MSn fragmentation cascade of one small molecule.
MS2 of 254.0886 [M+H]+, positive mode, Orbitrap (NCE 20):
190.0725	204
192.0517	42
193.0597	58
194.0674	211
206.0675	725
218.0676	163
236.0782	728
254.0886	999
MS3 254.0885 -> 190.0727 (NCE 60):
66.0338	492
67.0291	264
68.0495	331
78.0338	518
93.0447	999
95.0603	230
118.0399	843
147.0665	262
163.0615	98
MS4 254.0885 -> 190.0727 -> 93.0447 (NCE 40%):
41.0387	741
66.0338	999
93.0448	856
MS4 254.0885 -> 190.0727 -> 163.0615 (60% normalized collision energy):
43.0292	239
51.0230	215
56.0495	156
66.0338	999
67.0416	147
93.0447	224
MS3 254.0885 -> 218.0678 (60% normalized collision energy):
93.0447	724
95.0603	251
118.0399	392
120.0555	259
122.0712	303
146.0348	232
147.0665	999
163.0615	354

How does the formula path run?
C9H12N5O4+ -(CH4O3)-> C8H8N5O+ -(CHN)-> C7H7N4O+
C9H12N5O4+ -(H4O2)-> C9H8N5O2+
formula	C9H11N5O4
class	Pterins and derivatives
smiles	Nc1nc(=O)c2nc(C(O)C(O)CO)cnc2[nH]1
name	neopterin
